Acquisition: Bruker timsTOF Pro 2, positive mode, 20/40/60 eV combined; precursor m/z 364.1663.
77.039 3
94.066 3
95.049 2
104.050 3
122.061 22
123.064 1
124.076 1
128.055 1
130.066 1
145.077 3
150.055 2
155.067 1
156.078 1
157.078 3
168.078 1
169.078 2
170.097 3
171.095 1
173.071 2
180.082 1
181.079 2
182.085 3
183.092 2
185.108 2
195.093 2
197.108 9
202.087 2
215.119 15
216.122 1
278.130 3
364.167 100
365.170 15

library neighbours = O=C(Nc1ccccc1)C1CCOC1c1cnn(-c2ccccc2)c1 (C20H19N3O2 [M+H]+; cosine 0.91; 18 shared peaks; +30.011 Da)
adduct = [M+H]+
neutral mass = 363.1583
candidate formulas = C21H21N3O3 (+2.0 ppm), C13H25N5O5S (+3.8 ppm), C11H19F6N7 (-4.4 ppm), C12H27ClFN3O6 (+4.9 ppm), C13H28F2NO6P (-8.8 ppm); 71 CHNOPSFCl formulas within 10 ppm
formula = C21H21N3O3
fragments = 215.119 C13H15N2O+; 197.108 C13H13N2+; 122.061 C7H8NO+
groups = amide, phenol, benzene ring, pyrazole
smiles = Cc1cc(NC(=O)C2CCOC2c2cnn(-c3ccccc3)c2)ccc1O
